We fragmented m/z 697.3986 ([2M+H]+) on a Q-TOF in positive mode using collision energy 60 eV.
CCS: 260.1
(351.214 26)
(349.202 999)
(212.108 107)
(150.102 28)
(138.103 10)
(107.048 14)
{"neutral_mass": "348.1950", "formula": "C21H24N4O", "precursor_ion": "C42H49N8O2+", "fragments": "349.202 C21H25N4O+; 212.108 C14H14NO+", "smiles": "Oc1cccc(CNc2ccc(Cc3nnc4n3CCCCC4)cc2)c1"}
